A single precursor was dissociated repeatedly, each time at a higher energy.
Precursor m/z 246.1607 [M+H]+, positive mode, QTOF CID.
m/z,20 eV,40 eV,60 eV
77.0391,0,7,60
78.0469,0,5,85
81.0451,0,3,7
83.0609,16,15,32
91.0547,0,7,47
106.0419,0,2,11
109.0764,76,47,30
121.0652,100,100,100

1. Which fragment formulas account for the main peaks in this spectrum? 121.0652 C8H9O+, 109.0764 C6H9N2+, 106.0419 C5H4N3+, 91.0547 C7H7+, 83.0609 C4H7N2+, 78.0469 C6H6+, 77.0391 C6H5+
2. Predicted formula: C14H19N3O
3. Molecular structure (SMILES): COc1ccc(CNC(C)c2nccn2C)cc1
4. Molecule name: [(4-methoxyphenyl)methyl][1-(1-methyl-1H-imidazol-2-yl)ethyl]amine
